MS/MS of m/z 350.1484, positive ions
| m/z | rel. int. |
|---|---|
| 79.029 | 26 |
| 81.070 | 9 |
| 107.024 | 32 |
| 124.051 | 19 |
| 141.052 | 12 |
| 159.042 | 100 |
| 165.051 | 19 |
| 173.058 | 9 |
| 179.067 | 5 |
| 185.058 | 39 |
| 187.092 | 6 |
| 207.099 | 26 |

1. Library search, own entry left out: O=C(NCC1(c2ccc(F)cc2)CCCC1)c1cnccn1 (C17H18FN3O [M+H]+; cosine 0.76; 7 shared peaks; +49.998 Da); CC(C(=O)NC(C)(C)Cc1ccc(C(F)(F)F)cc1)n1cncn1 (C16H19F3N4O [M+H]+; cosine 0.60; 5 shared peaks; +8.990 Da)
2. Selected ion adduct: [M+H]+
3. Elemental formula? C18H18F3N3O
4. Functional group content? amide; benzene ring; trifluoromethyl
5. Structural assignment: O=C(NCC1(c2cccc(C(F)(F)F)c2)CCCC1)c1cnccn1
6. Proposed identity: N-({1-[3-(trifluoromethyl)phenyl]cyclopentyl}methyl)pyrazine-2-carboxamide
7. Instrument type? Bruker timsTOF Pro 2
8. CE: 40 eV
9. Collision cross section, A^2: 175.7
